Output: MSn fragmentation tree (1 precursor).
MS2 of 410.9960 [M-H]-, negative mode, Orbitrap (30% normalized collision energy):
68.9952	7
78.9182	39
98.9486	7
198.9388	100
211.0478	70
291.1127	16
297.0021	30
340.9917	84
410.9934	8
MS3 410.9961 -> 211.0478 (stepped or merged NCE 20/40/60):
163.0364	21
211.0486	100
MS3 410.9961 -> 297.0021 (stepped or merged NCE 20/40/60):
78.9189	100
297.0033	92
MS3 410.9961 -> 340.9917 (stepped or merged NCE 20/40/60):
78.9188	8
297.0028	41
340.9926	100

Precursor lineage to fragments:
C17H11BrF3N2O2- -(C7H5BrO2)-> C10H6F3N2-
C17H11BrF3N2O2- -(C2HF3O2)-> C15H10BrN2-
formula: C17H12BrF3N2O2
smiles: O=C(c1ccccc1)N1N=C(c2cccc(Br)c2)CC1(O)C(F)(F)F
